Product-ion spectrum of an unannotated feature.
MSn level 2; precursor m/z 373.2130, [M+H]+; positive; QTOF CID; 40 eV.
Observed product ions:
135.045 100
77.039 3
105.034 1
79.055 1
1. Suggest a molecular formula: C21H28N2O4
2. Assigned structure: C1(=O)CC(C(=O)N(Cc2ccc3c(c2)OCO3)C2CCCCC2)CCN1C
